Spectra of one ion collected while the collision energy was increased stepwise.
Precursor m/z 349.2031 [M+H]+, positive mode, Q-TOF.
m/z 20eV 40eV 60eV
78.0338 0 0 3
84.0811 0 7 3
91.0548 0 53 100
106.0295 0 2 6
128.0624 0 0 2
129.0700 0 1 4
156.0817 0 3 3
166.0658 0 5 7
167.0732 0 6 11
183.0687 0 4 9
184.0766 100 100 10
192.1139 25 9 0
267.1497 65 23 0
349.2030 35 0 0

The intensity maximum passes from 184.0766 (C12H10NO+) at low energy to 91.0548 (C7H7+) at high energy.
Q: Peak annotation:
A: 267.1497 C17H19N2O+, 192.1139 C10H14N3O+, 184.0766 C12H10NO+, 167.0732 C12H9N+, 91.0548 C7H7+
Q: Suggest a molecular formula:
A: C21H24N4O
Q: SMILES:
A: N1(C(=O)c2cccn2Cc2ccccc2)CCCC1Cn1cc(C)cn1
